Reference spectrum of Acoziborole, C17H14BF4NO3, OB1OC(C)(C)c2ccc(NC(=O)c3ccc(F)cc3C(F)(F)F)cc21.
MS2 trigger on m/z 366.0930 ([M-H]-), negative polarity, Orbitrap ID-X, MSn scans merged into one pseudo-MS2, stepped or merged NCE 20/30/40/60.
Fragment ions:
Dominant	143.0114 [C7H2F3-],163.0176 [C7H3F4-],202.0678 [C10H9BNO3-],366.0919 [C17H13BF4NO3-]
Intermediate	41.9983 [CNO-],42.9995 [BO2-],73.0083 [C6H-],92.9957,116.9957,158.0418 [C8H5BNO2-],159.0496 [C8H6BNO2-],187.0444 [C9H6BNO3-]
